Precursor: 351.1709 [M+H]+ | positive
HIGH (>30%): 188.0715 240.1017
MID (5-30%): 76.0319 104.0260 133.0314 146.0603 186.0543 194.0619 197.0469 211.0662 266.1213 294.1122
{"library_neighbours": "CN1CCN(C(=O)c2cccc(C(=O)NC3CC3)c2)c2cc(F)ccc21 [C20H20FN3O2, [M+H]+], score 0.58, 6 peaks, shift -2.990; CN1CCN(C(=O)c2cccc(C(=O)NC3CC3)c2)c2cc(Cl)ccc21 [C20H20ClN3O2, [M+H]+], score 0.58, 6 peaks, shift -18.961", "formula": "C21H22N2O3", "fragments": "240.1017 C15H14NO2+, 194.0619 C13H8NO+, 188.0715 C11H10NO2+", "rdbe": "12", "smiles": "C1CC1NC(=O)c1cccc(C(=O)N2CC(C)(C)Oc3ccccc32)c1", "instrument": "Bruker timsTOF Pro 2", "collision_energy": "40 eV", "ccs": "189.2"}
